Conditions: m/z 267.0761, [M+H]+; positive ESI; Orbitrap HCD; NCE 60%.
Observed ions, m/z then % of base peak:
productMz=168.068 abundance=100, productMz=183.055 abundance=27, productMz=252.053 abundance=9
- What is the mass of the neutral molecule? 266.0691
- Candidate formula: C15H10N2O3
- So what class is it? Indolonaphthyridine alkaloids
- NPClassifier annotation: Alkaloids > Tryptophan alkaloids
- Any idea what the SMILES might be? COc1c(O)c(=O)n2c3ccccc3c3ccnc1c32
- Identity: Nigakinone
- Which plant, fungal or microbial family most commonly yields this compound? Simaroubaceae
